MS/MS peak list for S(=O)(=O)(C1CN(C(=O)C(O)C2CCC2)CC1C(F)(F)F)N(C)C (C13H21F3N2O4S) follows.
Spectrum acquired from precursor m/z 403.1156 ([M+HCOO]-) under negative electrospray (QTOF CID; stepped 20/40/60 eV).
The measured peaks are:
[108.0118, 1.00]  [357.1113, 0.47]  [403.1131, 0.14]  [64.9695, 0.09]  [248.0947, 0.07]  [136.0372, 0.03]
Ion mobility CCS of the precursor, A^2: 179.9
